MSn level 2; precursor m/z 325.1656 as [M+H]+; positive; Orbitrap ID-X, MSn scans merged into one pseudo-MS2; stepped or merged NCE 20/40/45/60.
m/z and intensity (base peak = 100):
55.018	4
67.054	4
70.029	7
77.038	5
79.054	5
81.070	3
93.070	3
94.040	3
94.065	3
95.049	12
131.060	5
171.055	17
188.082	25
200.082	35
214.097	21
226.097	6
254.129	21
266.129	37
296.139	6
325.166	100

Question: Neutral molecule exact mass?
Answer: 324.1586
Question: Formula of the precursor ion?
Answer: C18H21N4O2+
Question: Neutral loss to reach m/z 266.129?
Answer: C2H5NO
Question: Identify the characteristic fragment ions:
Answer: 77.038 = phenyl
Question: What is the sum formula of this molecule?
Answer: C18H20N4O2
Question: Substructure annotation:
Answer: lactam; benzene ring; piperidine; pyrimidine
Question: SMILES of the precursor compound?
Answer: O=C1CC2(CCCN(c3nccc(Oc4ccccc4)n3)C2)CN1
